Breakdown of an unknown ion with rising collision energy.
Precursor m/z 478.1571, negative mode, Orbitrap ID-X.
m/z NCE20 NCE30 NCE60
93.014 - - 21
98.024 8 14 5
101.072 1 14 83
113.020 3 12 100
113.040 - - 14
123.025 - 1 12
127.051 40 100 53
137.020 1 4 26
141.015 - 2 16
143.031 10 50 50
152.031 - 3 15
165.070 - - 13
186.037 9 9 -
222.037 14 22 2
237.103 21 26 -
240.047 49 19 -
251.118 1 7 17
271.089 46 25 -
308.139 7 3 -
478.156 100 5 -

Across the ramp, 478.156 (C26H22F2N3O4-) is the base peak at the low end and 113.020 (C6H3F2-) at the high end.
ADDUCT: [M-H]-
FORMULA: C26H23F2N3O4
SMILES: O=C(NC(C)C(=O)NC1C(=O)N(C)c2ccccc2-c2ccccc21)C(O)c1cc(F)cc(F)c1
